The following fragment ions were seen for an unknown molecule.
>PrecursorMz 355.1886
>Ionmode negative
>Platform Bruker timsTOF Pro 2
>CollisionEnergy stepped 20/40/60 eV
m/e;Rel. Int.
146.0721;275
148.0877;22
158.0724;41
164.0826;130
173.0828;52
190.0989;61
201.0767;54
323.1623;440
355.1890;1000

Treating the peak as [M-H]- leaves a neutral of 355.1886 + 1.0073 = 356.1959 Da.
Of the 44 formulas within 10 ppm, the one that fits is C18H24N6O2 (-0.6 ppm, RDBE 10).
Main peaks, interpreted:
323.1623 C17H19N6O-, loss of methanol (CH4O)
201.0767 C10H9N4O-, loss of C8H14N2O
190.0989 C10H12N3O-, loss of C8H11N3O
164.0826 C8H10N3O-, loss of C10H13N3O
146.0721 C8H8N3-, loss of C10H15N3O2
Substructure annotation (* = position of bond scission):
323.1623 *C1CC(c2nc(C3CC3)n[nH]2)N(C(=O)c2cc(C)nnc2CC)C1
201.0767 *C(=O)N1CC(*)CC1c1nc(C2CC2)n[nH]1
164.0826 *N(*)C(=O)c1cc(C)nnc1CC
Answer: 4-[(2S,4R)-2-(3-cyclopropyl-1H-1,2,4-triazol-5-yl)-4-methoxypyrrolidine-1-carbonyl]-3-ethyl-6-methylpyridazine; C18H24N6O2; CCc1nnc(C)cc1C(=O)N1CC(OC)CC1c1nc(C2CC2)n[nH]1
